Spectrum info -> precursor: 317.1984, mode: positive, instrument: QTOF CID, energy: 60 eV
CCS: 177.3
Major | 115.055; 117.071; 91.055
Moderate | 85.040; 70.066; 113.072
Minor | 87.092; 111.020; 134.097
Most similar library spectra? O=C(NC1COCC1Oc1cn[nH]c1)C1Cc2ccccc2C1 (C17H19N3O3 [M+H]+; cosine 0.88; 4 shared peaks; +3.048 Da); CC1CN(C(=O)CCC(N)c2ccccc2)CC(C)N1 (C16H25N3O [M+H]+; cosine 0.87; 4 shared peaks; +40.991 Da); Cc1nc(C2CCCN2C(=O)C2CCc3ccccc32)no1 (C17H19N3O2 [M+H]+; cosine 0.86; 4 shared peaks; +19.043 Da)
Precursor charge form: [M+H]+
Which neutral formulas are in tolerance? C17H24N4O2 (+3.8 ppm), C14H28ClF3N2 (+5.7 ppm), C12H22F2N8 (-7.7 ppm), C10H21FN10O (+8.7 ppm); 19 CHNOPSFCl formulas within 10 ppm
What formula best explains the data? C17H24N4O2
Tentative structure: CCNC(=O)N1CCC(NC(=O)NC2CC2c2ccccc2)C1
Putative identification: N-ethyl-3-{[(2-phenylcyclopropyl)carbamoyl]amino}pyrrolidine-1-carboxamide
